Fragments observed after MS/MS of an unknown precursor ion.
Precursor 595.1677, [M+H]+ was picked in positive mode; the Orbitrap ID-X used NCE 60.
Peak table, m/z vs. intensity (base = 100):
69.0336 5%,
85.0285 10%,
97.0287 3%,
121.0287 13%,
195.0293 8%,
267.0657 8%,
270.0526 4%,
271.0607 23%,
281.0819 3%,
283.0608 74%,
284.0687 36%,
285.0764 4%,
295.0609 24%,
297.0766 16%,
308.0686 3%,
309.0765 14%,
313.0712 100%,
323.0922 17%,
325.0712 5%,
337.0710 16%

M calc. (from [M+H]+): 595.1677 - 1.0073 = 594.1604 Da
Formula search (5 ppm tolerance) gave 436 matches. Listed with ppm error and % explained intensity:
C27H29F6O6P -0.3 ppm, 100%
C34H24F2N2O6 +0.3 ppm, 100%
C29H30N4O6S2 -0.4 ppm, 100%
C27H30O15 +3.3 ppm, 100%
Rather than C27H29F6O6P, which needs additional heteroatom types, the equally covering C27H30O15 is selected (+3.3 ppm, RDBE 13).
What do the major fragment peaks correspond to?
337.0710 C19H13O6+, loss of C8H18O9
313.0712 C17H13O6+, loss of C10H18O9
297.0766 C17H13O5+, loss of C10H18O10
295.0609 C17H11O5+, loss of C10H20O10
284.0687 C16H12O5+, loss of C11H19O10
283.0608 C16H11O5+, loss of C11H20O10
271.0607 C15H11O5+, loss of C12H20O10
Best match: Vicenin 2 (C27H30O15), SMILES O=c1cc(-c2ccc(O)cc2)oc2c(C3OC(CO)C(O)C(O)C3O)c(O)c(C3OC(CO)C(O)C(O)C3O)c(O)c12
Some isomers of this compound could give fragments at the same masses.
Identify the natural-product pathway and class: Shikimates and Phenylpropanoids; Flavonoids
